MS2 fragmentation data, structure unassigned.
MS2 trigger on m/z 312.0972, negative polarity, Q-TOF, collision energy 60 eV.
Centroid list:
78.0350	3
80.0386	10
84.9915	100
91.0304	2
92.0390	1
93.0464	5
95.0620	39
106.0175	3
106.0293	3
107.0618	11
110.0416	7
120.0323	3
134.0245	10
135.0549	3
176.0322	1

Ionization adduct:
[M-H]-
Precursor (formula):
C14H13F3N3O2-
Main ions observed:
134.0245 C7H4NO2-, 107.0618 C6H7N2-, 106.0293 C6H4NO-, 95.0620 C5H7N2-, 93.0464 C5H5N2-, 84.9915 CF3O-, 78.0350 C5H4N-
Fragment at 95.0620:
C5H7N2-
Neutral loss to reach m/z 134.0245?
C7H9F3N2
What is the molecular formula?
C14H14F3N3O2
Suggested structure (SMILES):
CCc1nccn1CC(=O)Nc1ccc(OC(F)(F)F)cc1
